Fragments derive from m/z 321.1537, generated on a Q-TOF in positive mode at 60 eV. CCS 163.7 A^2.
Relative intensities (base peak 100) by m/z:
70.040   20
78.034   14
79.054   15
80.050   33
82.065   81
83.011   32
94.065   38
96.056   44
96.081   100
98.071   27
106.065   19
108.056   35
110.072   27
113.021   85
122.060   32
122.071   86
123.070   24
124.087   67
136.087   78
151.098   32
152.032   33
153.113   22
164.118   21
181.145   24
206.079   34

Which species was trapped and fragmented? [M+H]+
Can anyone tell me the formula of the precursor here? C13H20F3N4O2+
What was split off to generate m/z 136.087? C6H10F3NO2
Suggest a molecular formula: C13H19F3N4O2
Rings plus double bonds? 5
Structural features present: amide; piperidine; trifluoromethyl
Write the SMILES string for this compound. CCn1cnnc1C1CCN(C(=O)COCC(F)(F)F)CC1
